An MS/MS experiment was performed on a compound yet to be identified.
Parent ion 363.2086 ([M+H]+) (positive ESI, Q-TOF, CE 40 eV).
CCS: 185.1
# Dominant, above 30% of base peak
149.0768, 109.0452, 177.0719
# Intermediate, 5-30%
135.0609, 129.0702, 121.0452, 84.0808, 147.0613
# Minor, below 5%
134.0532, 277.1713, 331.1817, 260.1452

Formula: C20H27FN2O3
Smiles: COCCC(=O)N1CCC(NC(=O)C2(Cc3ccc(F)cc3)CC2)CC1
